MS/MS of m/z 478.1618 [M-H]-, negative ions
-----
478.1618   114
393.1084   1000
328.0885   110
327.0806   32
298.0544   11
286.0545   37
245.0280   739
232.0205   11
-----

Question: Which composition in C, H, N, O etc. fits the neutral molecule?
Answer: C23H25ClF3N5O
Question: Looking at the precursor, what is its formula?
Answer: C23H24ClF3N5O-
Question: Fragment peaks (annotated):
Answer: 393.1084 C19H17ClF3N4-; 327.0806 C17H13ClFN4-
Question: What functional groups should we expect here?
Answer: aniline nitrogen; urea; benzene ring; pyrrolidine; aryl fluoride; aryl chloride
Question: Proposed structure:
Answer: CC(C)NC(=O)N1CCC(N=C2Nc3cc(F)ccc3N(CC(F)F)c3ccc(Cl)cc32)C1
Question: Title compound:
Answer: NVS-PAK1-1
Question: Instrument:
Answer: Orbitrap ID-X
Question: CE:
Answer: NCE 20/30/60 merged
